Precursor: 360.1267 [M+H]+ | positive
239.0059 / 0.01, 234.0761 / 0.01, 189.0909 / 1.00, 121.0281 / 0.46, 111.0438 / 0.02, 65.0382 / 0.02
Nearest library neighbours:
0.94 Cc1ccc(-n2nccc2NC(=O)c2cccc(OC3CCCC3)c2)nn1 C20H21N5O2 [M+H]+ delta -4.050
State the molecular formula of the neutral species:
C19H21NO4S
Key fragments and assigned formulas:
189.0909 C12H13O2+; 121.0281 C7H5O2+
Please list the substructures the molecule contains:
ester, amide, methoxy, benzene ring, thiophene
Structure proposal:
COC(=O)c1cc(C)sc1NC(=O)c1ccc(OC2CCCC2)cc1
Instrument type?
Orbitrap ID-X
Energy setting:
merged NCE 15/20/60
